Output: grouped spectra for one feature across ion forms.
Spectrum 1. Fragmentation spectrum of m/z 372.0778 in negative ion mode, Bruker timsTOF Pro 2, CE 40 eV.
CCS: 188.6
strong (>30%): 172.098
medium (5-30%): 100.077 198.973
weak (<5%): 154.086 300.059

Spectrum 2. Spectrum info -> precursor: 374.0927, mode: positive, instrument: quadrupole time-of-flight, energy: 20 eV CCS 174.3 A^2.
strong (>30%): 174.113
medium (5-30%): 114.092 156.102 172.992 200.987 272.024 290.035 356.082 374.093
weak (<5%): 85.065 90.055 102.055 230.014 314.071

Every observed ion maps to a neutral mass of 373.0851 from 372.0778 as [M-H]-; 373.0854 from 374.0927 as [M+H]+.
formula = C17H21Cl2NO4
fragments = from the [M-H]- precursor, 198.973 C9H5Cl2O-; 172.098 C8H14NO3-; 100.077 C5H10NO-
smiles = O=C(O)CCN(C(=O)CCc1cccc(Cl)c1Cl)C1CCOCC1
